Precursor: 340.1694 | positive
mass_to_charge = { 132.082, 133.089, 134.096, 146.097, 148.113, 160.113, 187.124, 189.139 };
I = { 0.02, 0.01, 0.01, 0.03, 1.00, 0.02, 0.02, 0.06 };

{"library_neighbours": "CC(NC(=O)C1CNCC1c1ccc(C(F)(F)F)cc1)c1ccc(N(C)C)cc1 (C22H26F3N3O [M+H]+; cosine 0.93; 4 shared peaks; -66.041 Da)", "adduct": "[M+H]+", "formula": "C16H25N3O3S", "rdbe": "6", "name": "4-{[4-(2,6-dimethylphenyl)piperazin-1-yl]sulfonyl}morpholine", "smiles": "Cc1cccc(C)c1N1CCN(S(=O)(=O)N2CCOCC2)CC1", "instrument": "Bruker timsTOF Pro 2", "collision_energy": "40 eV", "ccs": "175.8"}
